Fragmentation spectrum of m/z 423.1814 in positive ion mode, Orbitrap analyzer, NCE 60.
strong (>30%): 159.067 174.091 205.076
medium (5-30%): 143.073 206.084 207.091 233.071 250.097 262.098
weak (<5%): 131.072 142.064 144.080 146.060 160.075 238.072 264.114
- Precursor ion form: [M+H]+
- Formula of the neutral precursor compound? C26H22N4O2
- Which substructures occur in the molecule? amide; methoxy; benzene ring; pyridine; indole
- Exam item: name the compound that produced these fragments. N-[2-(5-METHOXY-1H-INDOL-3-YL)ETHYL]-2-(PYRIDIN-2-YL)QUINOLINE-4-CARBOXAMIDE
- 2D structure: c1(-c2cc(C(=O)NCCc3c[nH]c4ccc(OC)cc34)c3ccccc3n2)ccccn1
